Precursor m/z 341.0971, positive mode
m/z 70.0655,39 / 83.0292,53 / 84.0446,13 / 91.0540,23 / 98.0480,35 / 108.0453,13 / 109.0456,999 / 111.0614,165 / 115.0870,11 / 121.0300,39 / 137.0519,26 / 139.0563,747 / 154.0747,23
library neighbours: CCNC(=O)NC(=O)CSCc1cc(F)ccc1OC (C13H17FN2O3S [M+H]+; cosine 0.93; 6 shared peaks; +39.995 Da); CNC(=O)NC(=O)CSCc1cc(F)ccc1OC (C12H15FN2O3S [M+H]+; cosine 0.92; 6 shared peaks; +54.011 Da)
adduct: [M+H]+
formula: C15H17FN2O4S
rdbe: 8
smiles: COc1ccc(F)cc1CS(=O)C(C)C(=O)Nc1cc(C)no1
instrument: Bruker timsTOF Pro 2
collision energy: 40 eV
ccs: 176.4
